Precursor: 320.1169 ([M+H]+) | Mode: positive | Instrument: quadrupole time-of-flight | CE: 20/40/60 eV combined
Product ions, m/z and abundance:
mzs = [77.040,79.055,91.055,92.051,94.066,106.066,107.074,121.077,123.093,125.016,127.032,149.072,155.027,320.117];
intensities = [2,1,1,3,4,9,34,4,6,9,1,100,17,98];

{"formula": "C16H18ClN3O2", "smiles": "COc1cccc(Cl)c1CNC(=O)NCc1cncc(C)c1"}
